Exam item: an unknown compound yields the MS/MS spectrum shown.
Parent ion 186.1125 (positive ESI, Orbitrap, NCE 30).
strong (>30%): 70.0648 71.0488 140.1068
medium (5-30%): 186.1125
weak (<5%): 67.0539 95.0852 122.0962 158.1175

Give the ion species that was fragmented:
[M+H]+
Molecular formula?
C9H15NO3
Output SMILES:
O=C(O)C1NCCC1C1CCCO1
